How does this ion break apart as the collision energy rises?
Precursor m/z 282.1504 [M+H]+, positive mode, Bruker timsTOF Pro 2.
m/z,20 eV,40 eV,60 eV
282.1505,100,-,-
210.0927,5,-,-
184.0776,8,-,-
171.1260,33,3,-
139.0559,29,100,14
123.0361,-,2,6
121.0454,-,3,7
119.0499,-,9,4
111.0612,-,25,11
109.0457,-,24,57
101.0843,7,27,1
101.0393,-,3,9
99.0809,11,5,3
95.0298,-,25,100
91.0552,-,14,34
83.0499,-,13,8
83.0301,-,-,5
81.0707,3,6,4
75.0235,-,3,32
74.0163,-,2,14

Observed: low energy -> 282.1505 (C15H21FNO3+) base peak; high energy -> 95.0298 (C6H4F+) base peak.
Q: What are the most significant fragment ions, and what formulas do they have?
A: 171.1260 C9H17NO2+, 139.0559 C8H8FO+, 111.0612 C7H8F+, 109.0457 C7H6F+, 101.0843 C5H11NO+, 99.0809 C6H11O+, 95.0298 C6H4F+, 83.0499 C5H7O+
Q: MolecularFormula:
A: C15H20FNO3
Q: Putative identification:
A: 2-(3-fluorophenoxy)-N-[1-(oxolan-3-yl)ethyl]propanamide
Q: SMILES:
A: CC(Oc1cccc(F)c1)C(=O)NC(C)C1CCOC1
